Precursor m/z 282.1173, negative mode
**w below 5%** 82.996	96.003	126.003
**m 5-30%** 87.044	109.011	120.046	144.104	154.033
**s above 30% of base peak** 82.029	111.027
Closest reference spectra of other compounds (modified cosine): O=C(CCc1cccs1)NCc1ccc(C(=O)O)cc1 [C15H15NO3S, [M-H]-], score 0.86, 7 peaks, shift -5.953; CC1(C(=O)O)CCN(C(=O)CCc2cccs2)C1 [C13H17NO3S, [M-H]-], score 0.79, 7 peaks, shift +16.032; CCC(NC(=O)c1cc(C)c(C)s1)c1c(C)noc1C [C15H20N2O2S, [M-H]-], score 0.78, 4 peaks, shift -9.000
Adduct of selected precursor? [M-H]-
Which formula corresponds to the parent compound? C14H21NO3S
Peak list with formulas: 154.033 C7H8NOS-; 144.104 C7H14NO2-; 111.027 C6H7S-; 109.011 C6H5S-; 96.003 C5H4S-; 87.044 C4H7O2-; 82.029 C4H4NO-
Elucidated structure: c1(CCC(=O)NC(C)(C)C(C)(C)C(=O)O)cccs1
Instrument: Bruker timsTOF Pro 2
Energy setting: 40 eV
CCS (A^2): 169.5
